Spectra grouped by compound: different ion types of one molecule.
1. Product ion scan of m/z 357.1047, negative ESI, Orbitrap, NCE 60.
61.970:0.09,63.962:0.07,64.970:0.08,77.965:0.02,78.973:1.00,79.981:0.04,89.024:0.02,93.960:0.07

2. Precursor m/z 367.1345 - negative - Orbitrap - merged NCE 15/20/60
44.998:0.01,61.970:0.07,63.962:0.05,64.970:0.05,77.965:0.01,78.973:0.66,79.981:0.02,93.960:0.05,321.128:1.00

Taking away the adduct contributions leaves 322.1353 from 357.1047 as [M+Cl]-, 322.1363 from 367.1345 as [M+HCOO]-.
Question: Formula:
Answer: C16H22N2O3S
Question: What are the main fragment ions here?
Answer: from the [M+Cl]- precursor, 79.981 H2NO2S-; 78.973 HNO2S-; 64.970 HO2S-; 63.962 O2S-; 61.970 NOS-
Question: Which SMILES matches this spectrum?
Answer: NS(=O)(=O)Cc1cccc(C(=O)NC2CC23CCCCC3)c1
